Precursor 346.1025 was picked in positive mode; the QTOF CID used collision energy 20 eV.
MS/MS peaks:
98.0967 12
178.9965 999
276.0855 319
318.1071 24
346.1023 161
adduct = [M+H]+
formula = C17H16FN3O2S
smiles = c1(C2CCCCCN2C(=O)c2cc3cc(F)ccc3s2)ncon1
